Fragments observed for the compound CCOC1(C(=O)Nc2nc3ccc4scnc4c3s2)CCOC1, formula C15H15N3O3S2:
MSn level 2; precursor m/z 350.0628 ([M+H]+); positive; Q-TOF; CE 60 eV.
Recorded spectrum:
Major [> 30 %]: 206.968; 233.979; 205.984; 178.974
Moderate [5–30 %]: 138.967; 179.958; 208.000; 165.979; 200.999; 192.989; 220.000; 162.012
CCS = 181.7
